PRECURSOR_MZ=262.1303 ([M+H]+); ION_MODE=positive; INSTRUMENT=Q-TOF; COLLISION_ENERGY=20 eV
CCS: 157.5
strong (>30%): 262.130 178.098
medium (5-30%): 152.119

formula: C12H15N5O2
fragments: 178.098 C9H12N3O+; 152.119 C8H14N3+
name: 3-({5H,6H,7H,8H-imidazo[1,2-a]pyridin-6-yl}methyl)-1-(1,2-oxazol-3-yl)urea
smiles: O=C(NCC1CCc2nccn2C1)Nc1ccon1
